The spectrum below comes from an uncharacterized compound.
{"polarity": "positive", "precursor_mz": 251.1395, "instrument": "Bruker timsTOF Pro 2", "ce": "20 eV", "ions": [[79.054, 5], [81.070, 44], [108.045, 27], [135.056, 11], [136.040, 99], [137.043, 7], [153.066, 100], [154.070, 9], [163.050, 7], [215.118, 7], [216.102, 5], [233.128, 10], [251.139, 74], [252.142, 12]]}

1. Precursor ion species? [M+H]+
2. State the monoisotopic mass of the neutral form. 250.1317
3. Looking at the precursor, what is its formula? C13H19N2O3+
4. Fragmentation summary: 153.066 C7H9N2O2+, 136.040 C7H6NO2+, 81.070 C6H9+
5. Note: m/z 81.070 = C6H9+
6. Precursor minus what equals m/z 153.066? C6H10O
7. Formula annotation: C13H18N2O3
8. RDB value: 6
9. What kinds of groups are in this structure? amide, alcohol, pyridine
10. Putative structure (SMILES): Cc1cc(O)nc(C(=O)NC2CC(O)C2(C)C)c1
11. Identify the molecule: 6-hydroxy-N-(3-hydroxy-2,2-dimethylcyclobutyl)-4-methylpyridine-2-carboxamide
